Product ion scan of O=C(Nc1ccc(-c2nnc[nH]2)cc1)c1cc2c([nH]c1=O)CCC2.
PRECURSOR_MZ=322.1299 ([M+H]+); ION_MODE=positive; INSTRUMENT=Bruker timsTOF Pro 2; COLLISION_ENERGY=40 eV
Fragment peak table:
large [> 30 %]	162.0560 [C9H8NO2+], 161.0829 [C8H9N4+]
medium [5–30 %]	134.0650
small [≤ 5 %]	106.0659 [C7H8N+]
CCS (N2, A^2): 184.8
